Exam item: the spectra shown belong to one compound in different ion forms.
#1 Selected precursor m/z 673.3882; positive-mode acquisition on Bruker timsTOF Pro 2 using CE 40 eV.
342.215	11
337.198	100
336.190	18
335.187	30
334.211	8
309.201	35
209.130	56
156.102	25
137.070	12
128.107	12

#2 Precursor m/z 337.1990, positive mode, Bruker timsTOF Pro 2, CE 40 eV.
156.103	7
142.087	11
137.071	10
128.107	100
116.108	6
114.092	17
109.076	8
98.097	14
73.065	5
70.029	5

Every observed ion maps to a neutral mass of 336.1905 from 673.3882 as [2M+H]+, 336.1917 from 337.1990 as [M+H]+.
1. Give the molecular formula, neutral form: C15H24N6O3
2. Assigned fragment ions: from the [M+H]+ precursor, 156.103 C8H14NO2+; 142.087 C7H12NO2+; 128.107 C7H14NO+; 114.092 C6H12NO+; 98.097 C6H12N+
3. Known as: 4-({1-[2-(2,2-dimethylmorpholin-4-yl)-2-oxoethyl]-1H-1,2,3-triazol-4-yl}methyl)piperazin-2-one
4. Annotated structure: CC1(C)CN(C(=O)Cn2cc(CN3CCNC(=O)C3)nn2)CCO1
